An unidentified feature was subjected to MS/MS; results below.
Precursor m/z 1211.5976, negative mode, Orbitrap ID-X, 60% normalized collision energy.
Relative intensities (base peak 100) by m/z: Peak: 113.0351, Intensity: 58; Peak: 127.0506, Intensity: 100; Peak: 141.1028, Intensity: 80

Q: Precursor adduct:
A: [M+HCOO]-
Q: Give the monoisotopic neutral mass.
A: 1166.5985
Q: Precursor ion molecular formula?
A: C57H79N16O14-
Q: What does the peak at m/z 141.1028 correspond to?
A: C7H13N2O-
Q: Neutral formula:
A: C56H78N16O12
Q: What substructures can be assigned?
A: amide; lactam; phenol; alcohol; guanidine; benzene ring; indole
Q: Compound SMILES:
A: c1ccc2[nH]cc(CC(NC(=O)C(Cc3cnc[nH]3)NC(=O)C3CCC(=O)N3)C(=O)NC(CO)C(=O)NC(Cc3ccc(O)cc3)C(=O)NC(C)C(=O)NC(CC(C)C)C(=O)NC(CCCN=C(N)N)C(=O)N3CCCC3C(=O)NCC)c2c1
Q: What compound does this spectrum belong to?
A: Alarelin
